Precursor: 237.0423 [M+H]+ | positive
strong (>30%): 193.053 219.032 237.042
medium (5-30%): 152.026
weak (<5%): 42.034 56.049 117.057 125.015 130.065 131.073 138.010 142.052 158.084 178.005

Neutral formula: C11H9ClN2O2. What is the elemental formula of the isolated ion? C11H10ClN2O2+. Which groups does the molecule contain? carboxylic acid, benzene ring, pyrazole, aryl chloride. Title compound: 3-(2-chlorophenyl)-1-methyl-1H-pyrazole-4-carboxylic acid. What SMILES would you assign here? Cn1cc(C(=O)O)c(-c2ccccc2Cl)n1. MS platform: Orbitrap ID-X. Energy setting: 30% (normalized).
